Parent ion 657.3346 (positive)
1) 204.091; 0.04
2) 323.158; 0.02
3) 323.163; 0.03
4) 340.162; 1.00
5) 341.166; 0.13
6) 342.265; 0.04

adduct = [2M+Na]+
formula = C17H23N3O3
groups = amide, pyridine, pyrrolidine
smiles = CN(C)C(=O)C1CCCN1C(=O)c1ccnc(OC2CCC2)c1
name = 1-(2-cyclobutoxypyridine-4-carbonyl)-N,N-dimethylpyrrolidine-2-carboxamide
instrument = Bruker timsTOF Pro 2
collision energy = 40 eV
ccs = 259.0
